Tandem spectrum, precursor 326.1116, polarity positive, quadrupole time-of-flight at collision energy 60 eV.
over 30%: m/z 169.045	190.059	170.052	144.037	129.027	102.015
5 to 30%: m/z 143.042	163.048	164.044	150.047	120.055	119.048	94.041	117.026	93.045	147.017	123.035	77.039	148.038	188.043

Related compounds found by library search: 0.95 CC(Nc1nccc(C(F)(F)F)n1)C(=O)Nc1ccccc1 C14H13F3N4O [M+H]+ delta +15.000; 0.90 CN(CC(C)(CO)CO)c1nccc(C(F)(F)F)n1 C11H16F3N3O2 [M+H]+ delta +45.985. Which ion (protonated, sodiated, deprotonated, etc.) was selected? [M+H]+. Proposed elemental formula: C15H14F3N3O2. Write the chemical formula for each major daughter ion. 190.059 C7H7F3N3+, 170.052 C7H6F2N3+, 164.044 C5H5F3N3+, 150.047 C7H5FN3+, 120.055 C6H6N3+. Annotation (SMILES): COc1ccc2c(c1)OCCN(c1nccc(C(F)(F)F)n1)C2.
